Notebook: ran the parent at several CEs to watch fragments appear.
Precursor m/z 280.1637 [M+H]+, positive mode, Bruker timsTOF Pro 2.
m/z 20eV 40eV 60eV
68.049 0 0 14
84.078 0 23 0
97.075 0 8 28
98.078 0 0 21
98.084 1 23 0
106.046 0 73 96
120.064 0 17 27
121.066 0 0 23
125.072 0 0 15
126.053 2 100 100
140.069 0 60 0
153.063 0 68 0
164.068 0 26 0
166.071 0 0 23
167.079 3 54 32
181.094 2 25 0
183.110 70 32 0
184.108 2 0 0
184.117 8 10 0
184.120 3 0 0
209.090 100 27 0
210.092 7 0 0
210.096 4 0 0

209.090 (C8H12F3N2O+) dominates at low energy and 126.053 (C4H7F3N+) at high energy.
Major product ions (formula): 209.090 C8H12F3N2O+; 183.110 C7H14F3N2+; 181.094 C7H12F3N2+; 167.079 C6H10F3N2+; 166.071 C6H9F3N2+; 164.068 C7H9F3N+; 153.063 C5H8F3N2+; 140.069 C5H9F3N+
Empirical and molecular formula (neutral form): C12H20F3N3O
Structure, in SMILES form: C1(C)CC1NC(=O)N1CCN(CC(F)(F)F)C(C)C1
